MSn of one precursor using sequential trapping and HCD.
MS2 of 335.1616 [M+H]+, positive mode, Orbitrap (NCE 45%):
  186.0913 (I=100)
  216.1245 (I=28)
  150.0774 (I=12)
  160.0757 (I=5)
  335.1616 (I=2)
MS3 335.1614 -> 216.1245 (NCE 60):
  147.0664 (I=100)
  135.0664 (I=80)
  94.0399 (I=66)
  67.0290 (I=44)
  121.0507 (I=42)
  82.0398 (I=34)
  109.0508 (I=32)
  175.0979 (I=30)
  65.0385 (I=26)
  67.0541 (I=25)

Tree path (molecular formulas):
C18H19N6O+ -(C7H5NO)-> C11H14N5+
Formula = C18H18N6O
Smiles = Cc1nnc2c(N3CCCC(c4nc5ccccc5o4)C3)nccn12
